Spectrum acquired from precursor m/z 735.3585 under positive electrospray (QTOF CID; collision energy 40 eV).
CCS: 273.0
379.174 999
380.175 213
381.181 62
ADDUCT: [2M+Na]+
NEUTRAL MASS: 356.1848
FORMULA: C19H24N4O3
FRAGMENTS: 379.174 C19H24N4NaO3+
RDBE: 10
